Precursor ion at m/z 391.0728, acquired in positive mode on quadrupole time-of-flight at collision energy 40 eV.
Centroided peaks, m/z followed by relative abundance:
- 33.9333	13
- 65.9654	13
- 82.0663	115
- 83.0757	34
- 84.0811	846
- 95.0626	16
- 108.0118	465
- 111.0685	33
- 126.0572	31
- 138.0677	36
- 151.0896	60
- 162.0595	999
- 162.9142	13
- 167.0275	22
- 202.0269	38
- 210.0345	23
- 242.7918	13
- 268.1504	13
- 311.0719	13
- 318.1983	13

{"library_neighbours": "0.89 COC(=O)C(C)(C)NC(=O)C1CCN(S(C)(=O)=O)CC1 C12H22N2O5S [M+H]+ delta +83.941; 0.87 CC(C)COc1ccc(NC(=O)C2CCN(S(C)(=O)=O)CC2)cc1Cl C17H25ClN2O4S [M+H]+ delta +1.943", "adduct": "[M+H]+", "neutral_mass": "390.0652", "formula": "C15H19ClN2O6S", "fragments": "202.0269 C8H9ClNO3+; 162.0595 C6H12NO2S+; 108.0118 C2H6NO2S+; 84.0811 C5H10N+; 82.0663 C5H8N+", "diagnostic_ions": "84.0811 = tetrahydropyridinium (piperidine type)", "rdbe": "7", "smiles": "CS(=O)(=O)N1CCC(C(=O)Nc2ccc(OCC(=O)O)c(Cl)c2)CC1", "name": "2-[2-chloro-4-(1-methanesulfonylpiperidine-4-amido)phenoxy]acetic acid"}
